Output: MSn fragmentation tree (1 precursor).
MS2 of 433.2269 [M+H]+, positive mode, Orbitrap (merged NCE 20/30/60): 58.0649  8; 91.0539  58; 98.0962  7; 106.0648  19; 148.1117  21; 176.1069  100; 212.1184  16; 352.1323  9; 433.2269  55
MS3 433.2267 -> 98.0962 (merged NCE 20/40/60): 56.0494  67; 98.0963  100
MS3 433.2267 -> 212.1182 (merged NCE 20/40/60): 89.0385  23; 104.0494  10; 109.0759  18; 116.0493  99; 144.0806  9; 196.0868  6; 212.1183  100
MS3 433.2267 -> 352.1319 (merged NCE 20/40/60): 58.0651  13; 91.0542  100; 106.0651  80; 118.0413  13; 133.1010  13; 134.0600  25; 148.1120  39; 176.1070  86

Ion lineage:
C22H33N4O3S+ -(C16H21N3O3S)-> C6H12N+
C22H33N4O3S+ -(C9H19NO3S)-> C13H14N3+
Elemental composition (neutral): C22H32N4O3S. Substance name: 4-({3,5-DIMETHYL-4-[(4-METHYLPIPERIDIN-1-YL)SULFONYL]-1H-PYRAZOL-1-YL}METHYL)-N-(PROPAN-2-YL)BENZAMIDE. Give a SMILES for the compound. c1(Cn2nc(C)c(S(=O)(=O)N3CCC(C)CC3)c2C)ccc(C(=O)NC(C)C)cc1.
